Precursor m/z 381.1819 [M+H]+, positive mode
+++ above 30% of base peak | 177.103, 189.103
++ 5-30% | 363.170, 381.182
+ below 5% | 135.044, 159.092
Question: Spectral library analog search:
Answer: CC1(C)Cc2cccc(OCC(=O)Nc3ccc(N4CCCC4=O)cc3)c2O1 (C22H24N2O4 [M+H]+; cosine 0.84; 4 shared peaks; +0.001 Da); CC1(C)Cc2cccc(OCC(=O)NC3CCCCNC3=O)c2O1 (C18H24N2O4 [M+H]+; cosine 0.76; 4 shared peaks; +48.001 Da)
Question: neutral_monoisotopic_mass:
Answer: 380.1736
Question: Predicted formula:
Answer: C22H24N2O4
Question: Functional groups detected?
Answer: amide; lactam; benzene ring
Question: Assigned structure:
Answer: CC1(C)Cc2cccc(OCC(=O)Nc3ccccc3N3CCCC3=O)c2O1
Question: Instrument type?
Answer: Bruker timsTOF Pro 2
Question: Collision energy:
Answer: 20 eV
Question: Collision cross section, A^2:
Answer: 190.5
